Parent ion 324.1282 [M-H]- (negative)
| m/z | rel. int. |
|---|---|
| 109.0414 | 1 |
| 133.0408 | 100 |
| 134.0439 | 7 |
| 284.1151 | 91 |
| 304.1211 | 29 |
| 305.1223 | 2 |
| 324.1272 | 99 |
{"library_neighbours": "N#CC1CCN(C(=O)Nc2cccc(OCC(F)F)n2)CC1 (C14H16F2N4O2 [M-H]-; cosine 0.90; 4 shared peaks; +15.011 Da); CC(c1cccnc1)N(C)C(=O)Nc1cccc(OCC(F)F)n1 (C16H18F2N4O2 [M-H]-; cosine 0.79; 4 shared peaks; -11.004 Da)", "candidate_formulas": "C16H21ClFN3O (-0.7 ppm), C14H17F2N5O2 (+1.4 ppm), C10H24N5O3PS (+5.3 ppm); 38 CHNOPSFCl formulas within 10 ppm", "formula": "C14H17F2N5O2", "precursor_ion": "C14H16F2N5O2-", "neutral_losses": "FH (hydrogen fluoride) to 304.1211", "groups": "urea; pyridine; pyrazole", "smiles": "CN(Cc1cnn(C)c1)C(=O)Nc1cccc(OCC(F)F)n1", "instrument": "Bruker timsTOF Pro 2", "collision_energy": "20 eV", "ccs": "174.9"}
